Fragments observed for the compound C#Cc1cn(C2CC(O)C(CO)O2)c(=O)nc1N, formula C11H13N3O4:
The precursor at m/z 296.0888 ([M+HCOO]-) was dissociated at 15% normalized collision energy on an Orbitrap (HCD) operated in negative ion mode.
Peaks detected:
m/z (Th)     Rel. Int.    label
--------------------------------------
250.083      1000         C11H12N3O4-
134.036      519          C6H4N3O-
44.998       386
207.077      226          C10H11N2O3-
117.046      152          C7H5N2-
136.051      128          C6H6N3O-
162.067      49           C8H8N3O-
41.998       40           CNO-
